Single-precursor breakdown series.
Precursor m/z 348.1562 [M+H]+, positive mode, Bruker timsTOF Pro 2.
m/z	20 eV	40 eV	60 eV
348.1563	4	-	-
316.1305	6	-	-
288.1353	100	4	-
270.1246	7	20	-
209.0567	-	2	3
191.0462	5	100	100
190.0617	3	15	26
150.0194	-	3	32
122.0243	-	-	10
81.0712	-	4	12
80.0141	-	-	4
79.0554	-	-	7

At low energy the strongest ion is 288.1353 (C15H18N3O3+), but at high energy 191.0462 (C9H7N2O3+) outgrows it.
{"fragments": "288.1353 C15H18N3O3+; 270.1246 C15H16N3O2+; 191.0462 C9H7N2O3+; 190.0617 C9H8N3O2+; 81.0712 C6H9+", "formula": "C17H21N3O5", "smiles": "COC(=O)C1(NC(=O)c2c(C)oc3ncn(C)c(=O)c23)CCCCC1", "name": "methyl 1-{3,6-dimethyl-4-oxo-3H,4H-furo[2,3-d]pyrimidine-5-amido}cyclohexane-1-carboxylate"}
